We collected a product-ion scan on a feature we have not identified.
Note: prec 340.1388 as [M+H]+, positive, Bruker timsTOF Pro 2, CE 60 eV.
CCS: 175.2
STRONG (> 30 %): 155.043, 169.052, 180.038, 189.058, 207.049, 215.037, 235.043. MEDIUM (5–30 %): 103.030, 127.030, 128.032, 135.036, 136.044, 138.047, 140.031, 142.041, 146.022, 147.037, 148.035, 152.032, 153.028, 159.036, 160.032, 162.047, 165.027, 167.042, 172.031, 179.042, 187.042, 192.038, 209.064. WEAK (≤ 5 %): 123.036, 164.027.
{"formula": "C15H16F3N5O", "smiles": "CC1(NC(=O)Nc2ccn(-c3ncccc3C(F)(F)F)n2)CCC1"}
